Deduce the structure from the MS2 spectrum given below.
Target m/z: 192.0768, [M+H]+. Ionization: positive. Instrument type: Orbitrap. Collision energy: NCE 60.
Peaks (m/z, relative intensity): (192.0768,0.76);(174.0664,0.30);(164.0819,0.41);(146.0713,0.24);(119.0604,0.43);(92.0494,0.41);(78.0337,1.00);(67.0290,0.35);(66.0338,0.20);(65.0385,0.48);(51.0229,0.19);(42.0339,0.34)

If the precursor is [M+H]+, then M = 192.0768 - 1.0073 = 191.0695 Da.
Unambiguously C9H9N3O2: the only formula within 5 ppm (+0.2 ppm, RDBE 7).
Explained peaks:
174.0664 C9H8N3O+, loss of water (H2O)
164.0819 C8H10N3O+, loss of carbon monoxide (CO)
146.0713 C8H8N3+, loss of formic acid (or H2O + CO) (CH2O2)
Likely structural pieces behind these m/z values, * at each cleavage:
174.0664 *C(=O)c1cnn2c(C)cc(C)nc12
146.0713 *c1cnn2c(C)cc(C)nc12
Compound: Cc1cc(C)n2ncc(C(=O)O)c2n1; Formula: C9H9N3O2
